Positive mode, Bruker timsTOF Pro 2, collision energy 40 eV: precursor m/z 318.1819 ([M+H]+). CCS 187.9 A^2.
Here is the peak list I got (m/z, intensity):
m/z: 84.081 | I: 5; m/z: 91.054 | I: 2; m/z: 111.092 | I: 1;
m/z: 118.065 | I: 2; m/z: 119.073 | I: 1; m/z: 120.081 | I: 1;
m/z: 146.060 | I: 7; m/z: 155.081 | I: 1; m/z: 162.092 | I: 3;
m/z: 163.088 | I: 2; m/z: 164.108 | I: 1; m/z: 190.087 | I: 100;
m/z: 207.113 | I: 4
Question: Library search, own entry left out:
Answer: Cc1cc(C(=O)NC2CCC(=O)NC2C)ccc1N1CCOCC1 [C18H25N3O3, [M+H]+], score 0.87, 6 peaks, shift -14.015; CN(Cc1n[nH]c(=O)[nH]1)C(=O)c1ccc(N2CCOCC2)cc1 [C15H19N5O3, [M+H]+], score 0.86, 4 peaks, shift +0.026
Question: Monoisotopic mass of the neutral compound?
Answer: 317.1739
Question: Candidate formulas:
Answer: C9H25ClFN7O2 (+1.2 ppm), C17H23N3O3 (+2.2 ppm), C12H23F4N3O2 (+6.3 ppm), C12H21F2N7O (-9.3 ppm); 22 CHNOPSFCl formulas within 10 ppm
Question: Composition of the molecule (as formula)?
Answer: C17H23N3O3
Question: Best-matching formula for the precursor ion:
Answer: C17H24N3O3+
Question: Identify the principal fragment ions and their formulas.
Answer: 207.113 C11H15N2O2+; 190.087 C11H12NO2+; 146.060 C9H8NO+; 84.081 C5H10N+
Question: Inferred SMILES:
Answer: O=C(NC1CCCCNC1=O)c1ccc(N2CCOCC2)cc1
